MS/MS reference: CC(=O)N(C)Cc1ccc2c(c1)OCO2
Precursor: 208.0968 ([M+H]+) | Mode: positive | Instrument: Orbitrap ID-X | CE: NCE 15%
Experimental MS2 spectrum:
productMz = { 44.049, 86.060, 135.044, 208.097 };
int = { 106, 63, 1000, 36 };
assignment = ["C2H6N+", "C4H8NO+", "C8H7O2+", "C11H14NO3+"]
